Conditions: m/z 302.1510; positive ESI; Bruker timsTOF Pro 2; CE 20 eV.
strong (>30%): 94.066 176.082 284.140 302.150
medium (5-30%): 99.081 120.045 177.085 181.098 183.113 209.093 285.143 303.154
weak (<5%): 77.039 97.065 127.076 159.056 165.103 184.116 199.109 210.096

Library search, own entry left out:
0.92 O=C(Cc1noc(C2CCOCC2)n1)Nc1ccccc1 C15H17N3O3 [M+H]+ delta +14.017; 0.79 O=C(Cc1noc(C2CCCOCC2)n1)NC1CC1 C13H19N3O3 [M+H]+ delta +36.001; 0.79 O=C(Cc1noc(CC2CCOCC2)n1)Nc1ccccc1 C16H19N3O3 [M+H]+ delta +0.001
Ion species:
[M+H]+
Candidate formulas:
C14H24NO4P (-1.9 ppm), C16H19N3O3 (+3.6 ppm), C21H19NO (-9.8 ppm); 30 CHNOPSFCl formulas within 10 ppm
What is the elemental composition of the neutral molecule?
C16H19N3O3
Write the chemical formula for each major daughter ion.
284.140 C16H18N3O2+; 209.093 C10H13N2O3+; 183.113 C9H15N2O2+; 176.082 C9H10N3O+; 94.066 C6H8N+
In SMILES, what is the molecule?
CC1COCCC1c1nc(CC(=O)Nc2ccccc2)no1
Compound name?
2-[5-(3-methyloxan-4-yl)-1,2,4-oxadiazol-3-yl]-N-phenylacetamide
